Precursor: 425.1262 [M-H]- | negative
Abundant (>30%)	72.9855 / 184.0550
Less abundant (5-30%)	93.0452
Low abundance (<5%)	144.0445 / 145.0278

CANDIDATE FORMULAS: C19H21F3N4O2S (-0.6 ppm), C15H25Cl2FN6O3 (-3.4 ppm), C15H21F3N4O7 (-6.5 ppm), C20H22N6OS2 (+9.0 ppm); 231 CHNOPSFCl formulas within 10 ppm
FORMULA: C19H21F3N4O2S
FRAGMENTS: 184.0550 C7H10N3OS-; 145.0278 C7H4F3-; 93.0452 C5H5N2-
RDBE: 10
SMILES: O=C(Nc1nnc(C2CCOCC2)s1)NC1(c2cccc(C(F)(F)F)c2)CCC1
INSTRUMENT: Bruker timsTOF Pro 2
COLLISION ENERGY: 60 eV
CCS: 216.0
